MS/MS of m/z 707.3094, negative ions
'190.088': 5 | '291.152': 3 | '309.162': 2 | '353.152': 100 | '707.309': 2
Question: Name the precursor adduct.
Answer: [2M-H]-
Question: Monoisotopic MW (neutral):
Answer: 354.1580
Question: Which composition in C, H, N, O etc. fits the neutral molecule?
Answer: C20H22N2O4
Question: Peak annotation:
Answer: 353.152 C20H21N2O4-; 291.152 C19H19N2O-; 190.088 C11H12NO2-
Question: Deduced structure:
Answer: c1ccc(N2CCOC2=O)cc1C(=O)Nc1cc(C(C)(C)C)ccc1O
Question: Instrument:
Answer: Bruker timsTOF Pro 2
Question: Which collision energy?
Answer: stepped 20/40/60 eV
Question: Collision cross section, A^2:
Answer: 266.5
